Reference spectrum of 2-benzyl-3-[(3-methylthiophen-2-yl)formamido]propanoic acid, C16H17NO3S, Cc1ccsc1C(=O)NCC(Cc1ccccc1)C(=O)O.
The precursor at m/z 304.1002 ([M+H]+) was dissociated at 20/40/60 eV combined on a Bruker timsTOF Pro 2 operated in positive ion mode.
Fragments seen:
125.006:999 286.090:86 97.011:79 142.033:73 145.065:64 117.070:54 115.055:36 133.065:30 91.054:23 162.091:21
CCS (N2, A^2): 164.7
